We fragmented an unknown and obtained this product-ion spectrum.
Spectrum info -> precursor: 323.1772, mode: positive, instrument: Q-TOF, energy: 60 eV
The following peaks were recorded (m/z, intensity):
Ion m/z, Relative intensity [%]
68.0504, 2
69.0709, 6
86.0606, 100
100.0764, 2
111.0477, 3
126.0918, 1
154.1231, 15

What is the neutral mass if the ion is [M+H]+? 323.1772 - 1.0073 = 322.1699 Da.
Taking C17H23FN2O3 from the 28 candidates at 10 ppm (+2.0 ppm error, RDBE 7).
Interpretation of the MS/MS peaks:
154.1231 C9H16NO+, loss of C8H8FNO2
111.0477 C6H6FN+, loss of C11H18NO3
86.0606 C4H8NO+, loss of C13H16FNO2
69.0709 C5H9+, loss of C12H15FN2O3
Interpreted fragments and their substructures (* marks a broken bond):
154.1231 *C1COCCN1CC1CCC1
111.0477 *Nc1ccc(F)c(*)c1
86.0606 *C1COCCN1*
69.0709 *CC1CCC1
These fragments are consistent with 4-(cyclobutylmethyl)-N-(4-fluoro-3-methoxyphenyl)morpholine-3-carboxamide, C17H23FN2O3 (COc1cc(NC(=O)C2COCCN2CC2CCC2)ccc1F).
